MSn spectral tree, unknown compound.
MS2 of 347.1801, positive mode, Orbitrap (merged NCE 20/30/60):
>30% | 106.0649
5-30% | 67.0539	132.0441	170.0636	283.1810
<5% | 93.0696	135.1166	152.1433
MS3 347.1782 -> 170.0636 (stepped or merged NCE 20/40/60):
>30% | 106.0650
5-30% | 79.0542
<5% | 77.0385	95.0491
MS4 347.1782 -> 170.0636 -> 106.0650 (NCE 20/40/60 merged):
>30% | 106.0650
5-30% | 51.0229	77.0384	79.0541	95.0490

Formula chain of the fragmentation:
C19H27N2O2S+ -(C11H15NO)-> C8H12NOS+ -(CH4OS)-> C7H8N+
1. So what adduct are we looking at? [M+H]+
2. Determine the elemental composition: C19H26N2O2S
3. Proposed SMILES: C[S+]([O-])Cc1ccccc1NC(=O)NC1CC2CC1C1CCCC21
